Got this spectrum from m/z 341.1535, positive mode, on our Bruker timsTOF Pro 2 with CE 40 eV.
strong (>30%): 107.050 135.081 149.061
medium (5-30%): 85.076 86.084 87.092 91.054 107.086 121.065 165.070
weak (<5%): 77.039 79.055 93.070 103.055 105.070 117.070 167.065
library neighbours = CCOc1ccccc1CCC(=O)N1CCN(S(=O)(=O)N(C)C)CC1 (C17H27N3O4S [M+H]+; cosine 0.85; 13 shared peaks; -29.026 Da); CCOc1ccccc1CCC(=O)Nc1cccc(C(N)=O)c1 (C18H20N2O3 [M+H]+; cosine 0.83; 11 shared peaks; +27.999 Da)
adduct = [M+H]+
formula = C16H24N2O4S
precursor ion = C16H25N2O4S+
smiles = CCOc1ccccc1CCC(=O)N1CCN(S(C)(=O)=O)CC1
name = 3-(2-ethoxyphenyl)-1-(4-methanesulfonylpiperazin-1-yl)propan-1-one
